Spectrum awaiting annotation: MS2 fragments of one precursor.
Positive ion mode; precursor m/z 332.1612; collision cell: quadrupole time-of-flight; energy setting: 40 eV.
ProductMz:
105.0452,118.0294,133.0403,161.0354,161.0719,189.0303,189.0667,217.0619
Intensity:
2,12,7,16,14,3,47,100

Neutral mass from [M+H]+: 332.1612 - 1.0073 = 331.1539 Da.
Candidates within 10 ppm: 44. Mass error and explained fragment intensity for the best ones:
C17H21N3O4 +2.2 ppm, 100%
C15H23F2N3OS +2.8 ppm, 69%
C14H25ClF3NO2 +4.0 ppm, 75%
C9H25N5O6S +4.1 ppm, 73%
C17H21N3O4 accounts for the largest share of fragment intensity and is selected (+2.2 ppm, RDBE 9).
Fragment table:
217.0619 C11H9N2O3+, loss of C6H13NO
189.0667 C10H9N2O2+, loss of C7H13NO2
161.0719 C9H9N2O+, loss of C8H13NO3
161.0354 C8H5N2O2+, loss of C9H17NO2
133.0403 C7H5N2O+, loss of C10H17NO3
Interpreted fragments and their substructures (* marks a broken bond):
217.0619 *C(=O)c1ccc2c(=O)n(CC)c(=O)[nH]c2c1
189.0667 *c1ccc2c(=O)n(CC)c(=O)[nH]c2c1
161.0354 *c1ccc2c(=O)n(*)c(=O)[nH]c2c1
Candidate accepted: CCC1COCCN1C(=O)c1ccc2c(=O)n(CC)c(=O)[nH]c2c1, C17H21N3O4.
